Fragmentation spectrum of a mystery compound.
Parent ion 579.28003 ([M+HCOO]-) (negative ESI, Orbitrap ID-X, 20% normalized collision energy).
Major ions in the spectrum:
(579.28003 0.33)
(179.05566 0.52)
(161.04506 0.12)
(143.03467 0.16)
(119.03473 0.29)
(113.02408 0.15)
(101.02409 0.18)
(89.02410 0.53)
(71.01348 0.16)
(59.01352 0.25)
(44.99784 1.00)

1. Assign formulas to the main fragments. 179.05566 C6H11O6-, 89.02410 C3H5O3-, 44.99784 CHO2-
2. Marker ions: 113.02408 = hexuronic-acid or hexose ring fragment, 59.01352 = acetate or sugar cross-ring ion
3. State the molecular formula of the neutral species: C29H42O9
4. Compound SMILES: CC12CCC(OC3OC(CO)C(O)C(O)C3O)CC1=CCC1C2CCC2(C)C(C3=CC(=O)OC3)CCC12O
